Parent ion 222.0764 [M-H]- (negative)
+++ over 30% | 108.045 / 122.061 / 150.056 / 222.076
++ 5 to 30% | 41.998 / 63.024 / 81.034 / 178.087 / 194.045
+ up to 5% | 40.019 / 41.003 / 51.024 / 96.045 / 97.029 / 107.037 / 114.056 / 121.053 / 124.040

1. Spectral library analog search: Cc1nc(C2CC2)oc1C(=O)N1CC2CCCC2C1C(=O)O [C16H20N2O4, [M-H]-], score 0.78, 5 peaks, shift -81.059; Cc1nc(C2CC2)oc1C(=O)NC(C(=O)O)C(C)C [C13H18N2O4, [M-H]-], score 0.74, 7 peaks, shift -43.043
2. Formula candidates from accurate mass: C6H14ClN5O2 (+0.3 ppm), C12H14FNS (+2.6 ppm), C11H13NO4 (-3.5 ppm); 4 CHNOPSFCl formulas within 5 ppm
3. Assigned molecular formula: C11H13NO4
4. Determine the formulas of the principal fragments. 194.045 C9H8NO4-; 150.056 C8H8NO2-; 122.061 C7H8NO-; 108.045 C6H6NO-; 81.034 C5H5O-
5. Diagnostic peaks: 41.998 = cyanate
6. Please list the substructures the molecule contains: carboxylic acid; amide; furan
7. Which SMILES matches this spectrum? c1(C(=O)NC2(C(=O)O)CCC2)ccoc1C
8. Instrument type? Orbitrap ID-X, MSn scans merged into one pseudo-MS2
9. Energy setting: merged NCE 20/30/40/60
